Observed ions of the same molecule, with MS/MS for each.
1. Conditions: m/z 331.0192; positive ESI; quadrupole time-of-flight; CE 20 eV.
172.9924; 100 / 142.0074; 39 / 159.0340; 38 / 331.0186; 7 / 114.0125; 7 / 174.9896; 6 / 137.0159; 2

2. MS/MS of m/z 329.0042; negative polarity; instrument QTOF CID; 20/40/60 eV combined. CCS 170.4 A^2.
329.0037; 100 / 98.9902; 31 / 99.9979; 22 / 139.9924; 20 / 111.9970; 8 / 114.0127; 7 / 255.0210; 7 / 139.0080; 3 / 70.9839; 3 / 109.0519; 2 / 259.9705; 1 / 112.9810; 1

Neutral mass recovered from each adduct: 330.0119 from 331.0192 as [M+H]+, 330.0115 from 329.0042 as [M-H]-.
FORMULA	C12H12Cl2N4OS
FRAGMENTS	from the [M-H]- precursor, 139.9924 C4H2N3OS-, 114.0127 C3H4N3S-, 111.9970 C3H2N3S-, 99.9979 C2H2N3S-, 98.9902 C4H3OS-
SMILES	CC(NC(=O)CSc1nnc[nH]1)c1ccc(Cl)cc1Cl
